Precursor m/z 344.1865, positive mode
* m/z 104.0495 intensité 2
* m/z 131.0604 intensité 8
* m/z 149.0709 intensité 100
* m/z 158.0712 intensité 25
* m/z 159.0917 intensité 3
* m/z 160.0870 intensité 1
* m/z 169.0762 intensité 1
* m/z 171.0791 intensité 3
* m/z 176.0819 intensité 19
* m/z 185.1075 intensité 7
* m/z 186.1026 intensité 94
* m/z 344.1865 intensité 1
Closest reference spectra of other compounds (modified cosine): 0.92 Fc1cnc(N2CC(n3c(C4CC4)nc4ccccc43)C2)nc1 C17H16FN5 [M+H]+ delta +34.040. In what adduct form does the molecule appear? [M+H]+. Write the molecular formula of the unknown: C21H21N5. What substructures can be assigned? nitrile; benzene ring; pyridine; imidazole. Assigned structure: C1(n2c(C3CC3)nc3ccccc32)CN(c2nc(C)cc(C)c2C#N)C1. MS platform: Orbitrap ID-X. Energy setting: NCE 45.
